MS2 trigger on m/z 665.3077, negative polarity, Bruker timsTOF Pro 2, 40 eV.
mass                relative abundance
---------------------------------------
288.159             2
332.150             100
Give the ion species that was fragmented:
[2M-H]-
Neutral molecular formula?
C18H23NO5
What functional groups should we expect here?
carboxylic acid; amide; benzene ring; morpholine
Structure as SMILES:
Cc1ccc(C2(C(=O)N3CCOC(C(=O)O)C3)CCOCC2)cc1
